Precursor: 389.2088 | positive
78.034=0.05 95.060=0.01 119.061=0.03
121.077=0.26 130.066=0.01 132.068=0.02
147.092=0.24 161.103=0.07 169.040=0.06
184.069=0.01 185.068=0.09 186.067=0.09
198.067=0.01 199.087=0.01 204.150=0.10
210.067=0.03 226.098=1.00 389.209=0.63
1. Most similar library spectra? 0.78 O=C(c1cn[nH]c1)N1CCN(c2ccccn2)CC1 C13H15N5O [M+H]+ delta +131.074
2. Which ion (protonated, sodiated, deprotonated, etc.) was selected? [M+H]+
3. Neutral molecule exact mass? 388.2012
4. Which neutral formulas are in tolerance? C22H24N6O (+0.9 ppm), C21H29ClN4O (-3.8 ppm), C11H26F2N8O5 (+5.4 ppm); 76 CHNOPSFCl formulas within 10 ppm
5. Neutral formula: C22H24N6O
6. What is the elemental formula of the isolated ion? C22H25N6O+
7. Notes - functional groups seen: tertiary amine; benzene ring; pyridine; piperazine; furan; pyrimidine
8. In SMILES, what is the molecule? CC(CN1CCN(c2ccccn2)CC1)Nc1ncnc2c1oc1ccccc12
9. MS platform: Bruker timsTOF Pro 2
10. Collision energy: stepped 20/40/60 eV
11. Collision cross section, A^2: 198.6
